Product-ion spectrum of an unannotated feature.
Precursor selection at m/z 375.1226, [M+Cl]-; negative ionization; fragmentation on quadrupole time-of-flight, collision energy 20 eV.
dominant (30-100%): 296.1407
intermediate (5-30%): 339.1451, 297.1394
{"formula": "C18H20N4O3", "smiles": "NC(=O)N1CCCC(C(=O)Nc2cccc(Oc3ccncc3)c2)C1"}
